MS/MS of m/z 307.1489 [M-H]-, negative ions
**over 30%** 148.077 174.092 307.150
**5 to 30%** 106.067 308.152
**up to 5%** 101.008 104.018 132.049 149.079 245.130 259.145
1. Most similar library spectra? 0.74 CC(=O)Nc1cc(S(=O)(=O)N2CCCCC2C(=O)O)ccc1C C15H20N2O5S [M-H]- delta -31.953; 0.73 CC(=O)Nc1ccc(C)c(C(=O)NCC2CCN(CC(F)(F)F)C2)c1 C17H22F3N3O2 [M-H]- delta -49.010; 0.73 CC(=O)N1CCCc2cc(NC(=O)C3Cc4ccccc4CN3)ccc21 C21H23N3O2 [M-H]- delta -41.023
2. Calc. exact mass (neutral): 308.1558
3. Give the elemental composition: C16H24N2O2S
4. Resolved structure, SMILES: Cc1cccc(NC(=O)CC(C)NCC2(O)CCSC2)c1
5. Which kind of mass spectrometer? Bruker timsTOF Pro 2
6. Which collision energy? 20 eV
7. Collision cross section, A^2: 175.7
